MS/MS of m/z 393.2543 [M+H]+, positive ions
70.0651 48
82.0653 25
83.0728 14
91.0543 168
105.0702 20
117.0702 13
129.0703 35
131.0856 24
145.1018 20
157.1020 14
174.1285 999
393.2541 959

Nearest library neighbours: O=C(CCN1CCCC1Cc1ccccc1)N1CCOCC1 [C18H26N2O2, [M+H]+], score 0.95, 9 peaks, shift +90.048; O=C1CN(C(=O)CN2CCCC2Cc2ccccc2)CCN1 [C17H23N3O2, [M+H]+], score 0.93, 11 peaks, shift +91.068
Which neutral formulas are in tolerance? C25H32N2O2 (+1.6 ppm), C15H30F2N8O2 (+2.7 ppm), C17H36N4O4S (+3.3 ppm), C18H37N2O5P (+7.7 ppm); 36 CHNOPSFCl formulas within 10 ppm
What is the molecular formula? C25H32N2O2
Any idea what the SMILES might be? O=C(CN1CCCC1Cc1ccccc1)NCC1(c2ccccc2)CCOCC1
Instrument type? Bruker timsTOF Pro 2
Which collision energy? stepped 20/40/60 eV
Collision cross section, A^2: 198.8
